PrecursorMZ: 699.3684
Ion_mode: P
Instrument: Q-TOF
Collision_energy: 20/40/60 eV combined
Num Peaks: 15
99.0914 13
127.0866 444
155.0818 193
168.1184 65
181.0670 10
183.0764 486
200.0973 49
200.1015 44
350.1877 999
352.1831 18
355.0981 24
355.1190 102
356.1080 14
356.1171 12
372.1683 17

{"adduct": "[2M+H]+", "neutral_mass": "349.1802", "formula": "C18H24FN3O3", "fragments": "350.1877 C18H25FN3O3+; 183.0764 C8H11N2O3+; 168.1184 C10H15FN+; 155.0818 C7H11N2O2+; 127.0866 C6H11N2O+", "name": "2-(4-ethyl-2,3-dioxopiperazin-1-yl)-N-[2-(2-fluorophenyl)-2-methylpropyl]acetamide", "smiles": "CCN1CCN(CC(=O)NCC(C)(C)c2ccccc2F)C(=O)C1=O"}
